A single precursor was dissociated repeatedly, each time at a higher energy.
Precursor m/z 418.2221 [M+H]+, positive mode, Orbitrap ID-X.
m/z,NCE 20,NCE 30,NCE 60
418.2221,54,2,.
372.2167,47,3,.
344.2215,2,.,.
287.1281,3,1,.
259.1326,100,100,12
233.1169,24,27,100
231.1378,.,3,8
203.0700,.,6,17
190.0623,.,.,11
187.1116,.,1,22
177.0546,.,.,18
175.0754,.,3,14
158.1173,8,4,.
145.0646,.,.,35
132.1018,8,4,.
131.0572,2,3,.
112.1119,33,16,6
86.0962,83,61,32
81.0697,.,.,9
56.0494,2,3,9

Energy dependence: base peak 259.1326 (C16H19O3+) at low CE -> 233.1169 (C14H17O3+) at high CE.
1. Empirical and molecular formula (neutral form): C23H31NO6
2. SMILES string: CCCCc1cc(=O)oc2c(C)c(OC(C)C(=O)NC(CC(C)C)C(=O)O)ccc12
3. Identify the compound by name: EiM07-16987
